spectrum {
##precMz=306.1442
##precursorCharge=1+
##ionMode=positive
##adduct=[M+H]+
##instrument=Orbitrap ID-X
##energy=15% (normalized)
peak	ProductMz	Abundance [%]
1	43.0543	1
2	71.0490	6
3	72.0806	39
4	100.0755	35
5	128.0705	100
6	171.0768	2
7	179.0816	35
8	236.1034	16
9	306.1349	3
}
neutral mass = 305.1376
precursor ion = C15H20N3O4+
fragments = 179.0816 C9H11N2O2+; 100.0755 C5H10NO+; 72.0806 C4H10N+
formula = C15H19N3O4
smiles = COc1ccc(-c2noc(CNC(=O)C(C)C)n2)cc1OC
name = N-{[3-(3,4-dimethoxyphenyl)-1,2,4-oxadiazol-5-yl]methyl}-2-methylpropanamide
